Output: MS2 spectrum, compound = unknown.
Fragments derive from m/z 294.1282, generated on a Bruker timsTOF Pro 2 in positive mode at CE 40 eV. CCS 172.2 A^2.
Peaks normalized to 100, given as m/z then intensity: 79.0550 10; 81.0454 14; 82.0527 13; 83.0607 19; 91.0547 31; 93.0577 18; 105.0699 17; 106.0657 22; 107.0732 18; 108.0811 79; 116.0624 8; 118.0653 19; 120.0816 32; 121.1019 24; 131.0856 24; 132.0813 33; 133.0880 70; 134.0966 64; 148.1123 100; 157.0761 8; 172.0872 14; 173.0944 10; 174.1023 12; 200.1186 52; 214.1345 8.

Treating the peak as [M+H]+ leaves a neutral of 294.1282 - 1.0073 = 293.1209 Da.
Taking C14H19N3O2S from the 29 candidates at 10 ppm (+3.8 ppm error, RDBE 7).
Annotated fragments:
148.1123 C10H14N+, loss of C4H6N2O2S
134.0966 C9H12N+, loss of C5H8N2O2S
133.0880 C9H11N+, loss of C5H9N2O2S
132.0813 C9H10N+, loss of C5H10N2O2S
131.0856 C10H11+, loss of C4H9N3O2S
121.1019 C9H13+, loss of C5H7N3O2S
83.0607 C4H7N2+, loss of C10H13NO2S
On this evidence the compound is N-(4-tert-butylphenyl)-1-methyl-1H-pyrazole-5-sulfonamide (C14H19N3O2S), SMILES C(C)(C)(C)c1ccc(NS(=O)(=O)c2ccnn2C)cc1.
